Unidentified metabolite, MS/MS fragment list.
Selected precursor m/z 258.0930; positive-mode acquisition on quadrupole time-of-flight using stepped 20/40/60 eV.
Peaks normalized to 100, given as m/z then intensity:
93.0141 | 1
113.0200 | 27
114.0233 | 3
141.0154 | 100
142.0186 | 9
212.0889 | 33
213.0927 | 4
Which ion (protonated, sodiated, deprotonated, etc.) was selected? [M+H]+
What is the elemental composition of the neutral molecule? C12H13F2NO3
Structure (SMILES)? Fc1cccc(F)c1C(=O)NC(C(=O)O)C(C)C
